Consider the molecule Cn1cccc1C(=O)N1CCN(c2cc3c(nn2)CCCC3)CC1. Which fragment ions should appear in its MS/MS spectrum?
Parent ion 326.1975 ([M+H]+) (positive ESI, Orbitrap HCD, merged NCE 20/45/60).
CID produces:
108.0441|1.00 C6H6NO+
326.1974|0.74 C18H24N5O+
245.1399|0.10 C13H17N4O+
80.0492|0.06 C5H6N+
53.0384|0.04 C4H5+
217.1085|0.02 C11H13N4O+
